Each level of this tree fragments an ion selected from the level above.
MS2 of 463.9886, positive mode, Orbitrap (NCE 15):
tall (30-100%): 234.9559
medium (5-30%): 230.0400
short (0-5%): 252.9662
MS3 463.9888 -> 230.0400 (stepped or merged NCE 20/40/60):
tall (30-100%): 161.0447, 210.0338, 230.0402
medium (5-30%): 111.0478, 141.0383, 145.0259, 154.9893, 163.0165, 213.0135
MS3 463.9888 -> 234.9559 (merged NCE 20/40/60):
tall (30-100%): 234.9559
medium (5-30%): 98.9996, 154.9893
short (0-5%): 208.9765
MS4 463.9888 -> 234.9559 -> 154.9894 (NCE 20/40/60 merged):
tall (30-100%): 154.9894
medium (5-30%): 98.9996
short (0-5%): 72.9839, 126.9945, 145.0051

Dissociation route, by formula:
C15H10ClF6NO5P+ -(C7H4ClO5P)-> C8H6F6N+
C15H10ClF6NO5P+ -(C8H5F6N)-> C7H5ClO5P+ -(HO3P)-> C7H4ClO2+
ADDUCT	[M+H]+
FORMULA	C15H9ClF6NO5P
SMILES	C(F)(F)(F)c1cc(NC(=O)c2cc(Cl)ccc2OP(=O)(O)O)cc(C(F)(F)F)c1
